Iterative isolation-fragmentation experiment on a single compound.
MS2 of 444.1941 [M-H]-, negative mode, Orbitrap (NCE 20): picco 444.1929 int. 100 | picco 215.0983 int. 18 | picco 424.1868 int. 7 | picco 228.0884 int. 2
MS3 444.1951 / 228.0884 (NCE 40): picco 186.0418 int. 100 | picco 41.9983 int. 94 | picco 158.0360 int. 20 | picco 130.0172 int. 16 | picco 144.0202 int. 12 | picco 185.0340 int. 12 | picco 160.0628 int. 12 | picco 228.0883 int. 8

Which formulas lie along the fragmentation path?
C24H23FN7O-, minus C13H13FN2 gives C11H10N5O-
FORMULA: C24H24FN7O
SMILES: Cc1cc(F)c(C(=O)Nc2cccc(-c3nncn3C(C)C)n2)cc1-n1cnc(C2CC2)c1
NAME: Selonsertib
